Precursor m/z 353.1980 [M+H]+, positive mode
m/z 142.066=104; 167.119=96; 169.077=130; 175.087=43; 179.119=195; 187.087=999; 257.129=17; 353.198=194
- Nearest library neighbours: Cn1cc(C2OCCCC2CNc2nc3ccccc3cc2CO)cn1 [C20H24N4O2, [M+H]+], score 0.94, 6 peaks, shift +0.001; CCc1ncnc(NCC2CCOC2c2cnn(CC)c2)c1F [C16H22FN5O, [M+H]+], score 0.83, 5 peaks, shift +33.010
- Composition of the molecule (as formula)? C20H24N4O2
- SMILES: CCn1cc(C2OCCC2CNc2nc3ccccc3cc2CO)cn1
- Instrument: Bruker timsTOF Pro 2
- Which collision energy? 20 eV
- CCS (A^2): 186.6
